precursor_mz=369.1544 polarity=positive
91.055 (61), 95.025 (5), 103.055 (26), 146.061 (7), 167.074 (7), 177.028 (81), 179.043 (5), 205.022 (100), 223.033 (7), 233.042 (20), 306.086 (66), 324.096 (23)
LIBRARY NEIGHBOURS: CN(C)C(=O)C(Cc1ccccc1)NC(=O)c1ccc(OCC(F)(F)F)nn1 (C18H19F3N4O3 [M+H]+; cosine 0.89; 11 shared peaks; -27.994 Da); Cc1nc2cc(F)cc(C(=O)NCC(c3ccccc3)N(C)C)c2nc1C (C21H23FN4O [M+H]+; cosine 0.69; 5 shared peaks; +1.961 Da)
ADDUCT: [M+H]+
NEUTRAL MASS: 368.1460
CANDIDATE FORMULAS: C17H19F3N4O2 (+3.0 ppm), C19H20N4O4 (-3.6 ppm), C22H19F3N2 (-7.9 ppm), C15H18F6N4 (+9.7 ppm); 89 CHNOPSFCl formulas within 10 ppm
FORMULA: C17H19F3N4O2
PRECURSOR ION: C17H20F3N4O2+
FRAGMENTS: 306.086 C15H11F3N3O+, 205.022 C7H4F3N2O2+, 177.028 C6H4F3N2O+
GROUPS: amide; tertiary amine; benzene ring; trifluoromethyl
SMILES: CN(C)C(CNC(=O)c1ccc(OCC(F)(F)F)nn1)c1ccccc1
INSTRUMENT: Bruker timsTOF Pro 2
COLLISION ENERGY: 40 eV
CCS: 189.4
